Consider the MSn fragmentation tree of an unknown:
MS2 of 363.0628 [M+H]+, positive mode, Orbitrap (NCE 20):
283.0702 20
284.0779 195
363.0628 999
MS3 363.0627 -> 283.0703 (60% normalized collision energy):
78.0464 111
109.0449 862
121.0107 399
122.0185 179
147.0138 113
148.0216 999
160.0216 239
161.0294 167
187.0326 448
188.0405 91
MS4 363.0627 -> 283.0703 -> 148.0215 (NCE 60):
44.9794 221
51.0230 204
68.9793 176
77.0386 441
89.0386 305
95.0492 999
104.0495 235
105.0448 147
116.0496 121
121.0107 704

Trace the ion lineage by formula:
C17H16FN2O2S2+ -(CH4O2S)-> C16H12FN2S+
FORMULA: C17H15FN2O2S2
SMILES: CS(=O)(=O)Nc1ccc(-c2csc(Cc3ccc(F)cc3)n2)cc1
